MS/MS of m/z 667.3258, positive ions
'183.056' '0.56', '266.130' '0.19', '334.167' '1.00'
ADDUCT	[2M+H]+
NEUTRAL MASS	333.1590
FORMULA	C19H19N5O
PRECURSOR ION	C38H39N10O2+
GROUPS	amide; nitrile; benzene ring; indole; piperidine; imidazole
SMILES	N#CCn1cc(C(=O)N2CCCC(n3ccnc3)C2)c2ccccc21
INSTRUMENT	Bruker timsTOF Pro 2
COLLISION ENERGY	stepped 20/40/60 eV
CCS	243.8
